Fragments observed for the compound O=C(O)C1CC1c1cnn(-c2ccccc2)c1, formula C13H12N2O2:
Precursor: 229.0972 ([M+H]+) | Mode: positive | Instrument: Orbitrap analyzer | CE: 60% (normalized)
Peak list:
high (> 30 %)	95.049 80.049 77.038 104.049 156.081 117.057 183.092
mid (5–30 %)	129.070 53.038 105.045 168.068 182.084
